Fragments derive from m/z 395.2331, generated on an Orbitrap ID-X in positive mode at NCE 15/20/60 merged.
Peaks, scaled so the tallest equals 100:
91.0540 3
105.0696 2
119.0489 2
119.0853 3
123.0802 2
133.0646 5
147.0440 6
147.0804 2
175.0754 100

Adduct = [M+H]+
Formula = C24H30N2O3
Smiles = Cc1cc(C)cc(C(=O)N(NC(=O)c2ccc3c(c2C)CCCO3)C(C)(C)C)c1
Name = chromafenozide
